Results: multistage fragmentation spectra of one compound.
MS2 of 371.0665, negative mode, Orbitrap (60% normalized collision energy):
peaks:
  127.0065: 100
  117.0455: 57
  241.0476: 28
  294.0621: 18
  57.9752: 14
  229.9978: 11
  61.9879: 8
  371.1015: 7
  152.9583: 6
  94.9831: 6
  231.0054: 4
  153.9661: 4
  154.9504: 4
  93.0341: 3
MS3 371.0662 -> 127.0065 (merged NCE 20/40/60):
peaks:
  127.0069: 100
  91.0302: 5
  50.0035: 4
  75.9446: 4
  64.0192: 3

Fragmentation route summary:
C13H16Cl2F3N4O- -(C8H12ClF3N2O)-> C5H4ClN2-
adduct: [M+Cl]-
formula: C13H16ClF3N4O
smiles: O=C(NCC1CCN(CC(F)(F)F)C1)Nc1cncc(Cl)c1
